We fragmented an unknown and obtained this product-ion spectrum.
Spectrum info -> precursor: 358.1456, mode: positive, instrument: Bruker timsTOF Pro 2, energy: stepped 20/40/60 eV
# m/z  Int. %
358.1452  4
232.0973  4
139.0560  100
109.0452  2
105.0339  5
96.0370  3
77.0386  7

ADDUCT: [M+H]+
FORMULA: C20H20FNO4
SMILES: COc1ccc2c(CC(=O)N(C)Cc3ccc(OC)c(F)c3)coc2c1
